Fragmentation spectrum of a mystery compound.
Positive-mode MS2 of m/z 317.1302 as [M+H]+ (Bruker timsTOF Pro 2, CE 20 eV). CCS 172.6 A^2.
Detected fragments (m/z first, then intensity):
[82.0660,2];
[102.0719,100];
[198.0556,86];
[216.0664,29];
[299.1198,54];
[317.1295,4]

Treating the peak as [M+H]+ leaves a neutral of 317.1302 - 1.0073 = 316.1229 Da.
Formula: C17H17FN2O3, +1.9 ppm, RDBE 10 (one of 52 candidates at 10 ppm).
Annotated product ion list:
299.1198 C17H16FN2O2+, loss of water (H2O)
102.0719 C5H9FN+, loss of C12H9NO3
Likely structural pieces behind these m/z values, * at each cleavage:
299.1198 *CC1CC(F)CN1C(=O)c1ccc(-c2ccccc2)[nH]c1=O
102.0719 *CC1CC(F)CN1*
Pretty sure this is 3-[(2S,4S)-4-fluoro-2-(hydroxymethyl)pyrrolidine-1-carbonyl]-6-phenyl-1,2-dihydropyridin-2-one, C17H17FN2O3, SMILES O=C(c1ccc(-c2ccccc2)[nH]c1=O)N1CC(F)CC1CO.
